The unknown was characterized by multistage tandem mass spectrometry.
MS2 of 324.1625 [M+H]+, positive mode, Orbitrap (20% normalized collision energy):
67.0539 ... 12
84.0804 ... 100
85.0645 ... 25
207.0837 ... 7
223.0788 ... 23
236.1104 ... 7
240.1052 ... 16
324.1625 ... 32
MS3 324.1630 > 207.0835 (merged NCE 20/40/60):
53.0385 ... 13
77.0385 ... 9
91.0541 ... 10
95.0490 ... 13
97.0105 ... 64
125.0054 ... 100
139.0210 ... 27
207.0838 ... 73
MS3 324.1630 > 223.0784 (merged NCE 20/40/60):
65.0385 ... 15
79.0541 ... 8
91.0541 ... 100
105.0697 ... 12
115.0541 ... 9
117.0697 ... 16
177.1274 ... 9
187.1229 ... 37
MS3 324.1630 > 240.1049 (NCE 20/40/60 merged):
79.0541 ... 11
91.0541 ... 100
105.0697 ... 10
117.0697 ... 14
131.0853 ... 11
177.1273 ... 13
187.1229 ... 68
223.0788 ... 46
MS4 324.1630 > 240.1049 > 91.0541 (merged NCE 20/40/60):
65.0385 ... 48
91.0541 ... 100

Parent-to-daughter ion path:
C17H26NO3S+ -(C5H11NO2)-> C12H15OS+
C17H26NO3S+ -(C5H11NO)-> C12H15O2S+
C17H26NO3S+ -(C5H8O)-> C12H18NO2S+ -(C5H11NO2S)-> C7H7+
Formula	C17H25NO3S
Smiles	O=S(=O)(NCC1CCCO1)c1ccc(C2CCCCC2)cc1
